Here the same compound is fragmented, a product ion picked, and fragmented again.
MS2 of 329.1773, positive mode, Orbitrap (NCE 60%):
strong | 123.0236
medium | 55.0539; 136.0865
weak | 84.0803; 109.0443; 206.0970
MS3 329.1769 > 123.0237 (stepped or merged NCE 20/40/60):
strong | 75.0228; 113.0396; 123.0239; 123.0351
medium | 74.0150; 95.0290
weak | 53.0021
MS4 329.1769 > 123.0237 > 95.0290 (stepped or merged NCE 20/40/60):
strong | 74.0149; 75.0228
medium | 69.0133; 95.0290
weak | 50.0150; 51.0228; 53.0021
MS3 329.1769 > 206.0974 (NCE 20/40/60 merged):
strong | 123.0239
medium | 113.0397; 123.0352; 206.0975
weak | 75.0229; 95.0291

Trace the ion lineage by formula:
C18H22FN4O+ -(C11H18N4)-> C7H4FO+ -(CO)-> C6H4F+
C18H22FN4O+ -(C6H9N3)-> C12H13FNO+
Adduct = [M+H]+
Formula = C18H21FN4O
Name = 2-[4-(CYCLOPROPYLMETHYL)-4H-1,2,4-TRIAZOL-3-YL]-1-(2-FLUOROBENZOYL)PIPERIDINE
Smiles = O=C(c1ccccc1F)N1CCCCC1c1nncn1CC1CC1
